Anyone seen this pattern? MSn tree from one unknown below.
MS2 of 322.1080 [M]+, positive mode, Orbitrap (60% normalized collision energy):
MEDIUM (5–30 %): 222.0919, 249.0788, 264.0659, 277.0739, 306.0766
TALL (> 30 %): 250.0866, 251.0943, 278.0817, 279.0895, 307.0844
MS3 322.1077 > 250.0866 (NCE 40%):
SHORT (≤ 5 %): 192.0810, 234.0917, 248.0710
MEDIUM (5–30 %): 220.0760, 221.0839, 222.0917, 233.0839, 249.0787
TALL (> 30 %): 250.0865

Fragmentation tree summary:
C19H16NO4+ -(C3H4O2)-> C16H12NO2+
What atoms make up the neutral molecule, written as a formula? C19H16NO4+. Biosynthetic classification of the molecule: Alkaloids > Tyrosine alkaloids > Protoberberine alkaloids. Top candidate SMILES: COc1cc2c(cc1O)CC[n+]1cc3c4c(ccc3cc1-2)OCO4. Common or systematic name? Groenlandicine. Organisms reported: Coptis trifolia, Coptis japonica.
